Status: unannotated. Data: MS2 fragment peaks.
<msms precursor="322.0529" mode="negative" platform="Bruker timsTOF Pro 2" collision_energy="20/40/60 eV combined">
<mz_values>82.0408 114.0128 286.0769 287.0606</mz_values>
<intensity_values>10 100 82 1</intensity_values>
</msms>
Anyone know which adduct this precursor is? [M+Cl]-. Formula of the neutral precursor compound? C13H13N5OS. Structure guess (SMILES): Cn1cnnc1SCCC(=O)Nc1ccc(C#N)cc1.
